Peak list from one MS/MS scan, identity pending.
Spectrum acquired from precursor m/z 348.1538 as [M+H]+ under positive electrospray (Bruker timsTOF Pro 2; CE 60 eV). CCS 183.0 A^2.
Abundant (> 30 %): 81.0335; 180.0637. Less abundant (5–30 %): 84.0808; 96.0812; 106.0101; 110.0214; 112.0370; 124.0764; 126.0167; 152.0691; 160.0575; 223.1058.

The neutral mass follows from [M+H]+ as 348.1538 - 1.0073 = 347.1465 Da.
Candidates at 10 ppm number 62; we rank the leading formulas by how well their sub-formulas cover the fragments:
C10H18FN9O4 -0.2 ppm, 100%
C15H20F3N3O3 +2.4 ppm, 100%
C11H19F2N9S +3.8 ppm, 100%
C10H21N9O3S -6.6 ppm, 100%
C8H17F4N9O2 +6.9 ppm, 100%
Fragments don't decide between C15H20F3N3O3 and C10H18FN9O4 here. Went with C15H20F3N3O3 (+2.4 ppm, RDBE 6).
The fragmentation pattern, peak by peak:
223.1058 C9H14F3N2O+, loss of C6H7NO2
180.0637 C7H9F3NO+, loss of C8H12N2O2
152.0691 C6H9F3N+, loss of C9H12N2O3
112.0370 C3H5F3N+, loss of C12H16N2O3
81.0335 C5H5O+, loss of C10H16F3N3O2
Matched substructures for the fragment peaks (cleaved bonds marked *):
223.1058 *CN1CCCC(C(=O)NCC(F)(F)F)C1
81.0335 *Cc1ccco1
Solution: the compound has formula C15H20F3N3O3 and SMILES O=C(CN1CCCC(C(=O)NCC(F)(F)F)C1)NCc1ccco1.
